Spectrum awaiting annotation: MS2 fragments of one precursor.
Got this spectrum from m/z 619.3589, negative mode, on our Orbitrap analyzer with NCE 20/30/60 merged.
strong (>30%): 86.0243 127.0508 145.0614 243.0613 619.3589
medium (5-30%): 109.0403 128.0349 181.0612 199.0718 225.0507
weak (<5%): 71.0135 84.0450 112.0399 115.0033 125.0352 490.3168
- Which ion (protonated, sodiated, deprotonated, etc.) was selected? [M-H]-
- Precursor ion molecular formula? C33H51N2O9-
- Determine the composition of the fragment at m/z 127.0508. C5H7N2O2-
- Formula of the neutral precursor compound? C33H52N2O9
- What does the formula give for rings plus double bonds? 9
- Which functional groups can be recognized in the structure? carboxylic acid; ester; amide; primary amine; steroid-type tetracycle
- Title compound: GSTO-IN-2
- SMILES: CC(CCC(=O)O)C1CCC2C3CCC4CC(OC(=O)C(CC(=O)O)NC(=O)CCC(N)C(=O)O)CCC4(C)C3CCC12C
